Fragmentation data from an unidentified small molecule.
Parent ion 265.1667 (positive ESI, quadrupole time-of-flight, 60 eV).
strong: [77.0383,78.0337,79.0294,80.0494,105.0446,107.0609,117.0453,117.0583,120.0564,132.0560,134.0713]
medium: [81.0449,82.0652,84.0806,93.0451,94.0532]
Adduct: [M+H]+. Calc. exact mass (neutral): 264.1586. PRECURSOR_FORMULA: C13H21N4O2+. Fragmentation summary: 134.0713 C7H8N3+; 132.0560 C7H6N3+; 120.0564 C6H6N3+; 117.0453 C7H5N2+; 105.0446 C6H5N2+; 80.0494 C5H6N+; 79.0294 C4H3N2+; 78.0337 C5H4N+. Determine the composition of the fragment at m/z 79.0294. C4H3N2+. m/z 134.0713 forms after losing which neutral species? C6H13NO2. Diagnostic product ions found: 84.0806 = tetrahydropyridinium (piperidine type). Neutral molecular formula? C13H20N4O2. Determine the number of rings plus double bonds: 6. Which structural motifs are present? amide; methoxy; aniline nitrogen; piperidine. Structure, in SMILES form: CCNC(=O)c1ccc(N2CCCC(OC)C2)nn1. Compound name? N-ethyl-6-(3-methoxypiperidin-1-yl)pyridazine-3-carboxamide.
